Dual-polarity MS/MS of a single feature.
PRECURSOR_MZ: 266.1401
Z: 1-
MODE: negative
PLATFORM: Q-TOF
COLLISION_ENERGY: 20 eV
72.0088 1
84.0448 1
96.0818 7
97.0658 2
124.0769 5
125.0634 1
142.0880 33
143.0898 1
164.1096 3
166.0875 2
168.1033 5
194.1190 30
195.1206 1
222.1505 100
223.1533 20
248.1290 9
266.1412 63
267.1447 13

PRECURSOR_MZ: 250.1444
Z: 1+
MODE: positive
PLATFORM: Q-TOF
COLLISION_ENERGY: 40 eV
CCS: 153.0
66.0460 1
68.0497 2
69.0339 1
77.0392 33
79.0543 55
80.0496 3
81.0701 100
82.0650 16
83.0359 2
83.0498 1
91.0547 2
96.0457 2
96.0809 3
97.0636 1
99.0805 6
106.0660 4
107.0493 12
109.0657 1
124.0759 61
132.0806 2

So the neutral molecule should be 267.1474 from 266.1401 as [M-H]-, 267.1477 from 250.1444 as [M+H-H2O]+.
formula	C14H21NO4
fragments	from the [M+H-H2O]+ precursor, 124.0759 C7H10NO+; 82.0650 C5H8N+; 81.0701 C6H9+; 79.0543 C6H7+; 77.0392 C6H5+
smiles	CCC1CCC(C(=O)NC2CC2C2CC2C(=O)O)O1
name	(1RS&,1'RS&&,2RS&,2'RS&&)-2'-[(2RS,5RS)-5-ethyloxolane-2-amido]-[1,1'-bi(cyclopropane)]-2-carboxylic acid
